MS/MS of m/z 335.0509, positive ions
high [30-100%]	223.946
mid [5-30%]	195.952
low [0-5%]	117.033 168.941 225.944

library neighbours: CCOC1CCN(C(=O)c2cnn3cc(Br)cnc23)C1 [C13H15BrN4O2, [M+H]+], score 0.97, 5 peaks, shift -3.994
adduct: [M+H]+
formula: C14H15BrN4O
smiles: C(NC(=O)c1cnn2cc(Br)cnc12)C1CC=CCC1
name: 6-bromo-N-[(cyclohex-3-en-1-yl)methyl]pyrazolo[1,5-a]pyrimidine-3-carboxamide
instrument: Bruker timsTOF Pro 2
collision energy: 40 eV
ccs: 168.8
